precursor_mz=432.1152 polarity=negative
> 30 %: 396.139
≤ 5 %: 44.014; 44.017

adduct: [M+Cl]-
formula: C21H23N3O3S
smiles: CC(=O)c1ccc(S(=O)(=O)NCCn2nc(C)c(-c3ccccc3)c2C)cc1
instrument: Orbitrap ID-X
collision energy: NCE 15
